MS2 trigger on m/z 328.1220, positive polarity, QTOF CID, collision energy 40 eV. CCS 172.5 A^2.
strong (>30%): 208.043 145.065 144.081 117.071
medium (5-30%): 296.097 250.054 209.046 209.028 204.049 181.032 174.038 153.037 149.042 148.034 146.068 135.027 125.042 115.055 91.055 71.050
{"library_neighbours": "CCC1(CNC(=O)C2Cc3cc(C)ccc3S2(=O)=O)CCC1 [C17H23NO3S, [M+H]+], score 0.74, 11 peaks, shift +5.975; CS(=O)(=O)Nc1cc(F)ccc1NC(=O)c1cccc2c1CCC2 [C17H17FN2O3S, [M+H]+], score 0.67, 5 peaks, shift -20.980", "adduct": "[M+H]+", "formula": "C15H21NO5S", "fragments": "208.043 C10H10NO2S+; 145.065 C10H9O+; 144.081 C10H10N+; 135.027 C8H7S+; 125.042 C7H9S+; 117.071 C9H9+; 115.055 C9H7+; 91.055 C7H7+", "smiles": "c1c(C)ccc2c1CC(C(=O)NC(CO)CCOC)S2(=O)=O"}
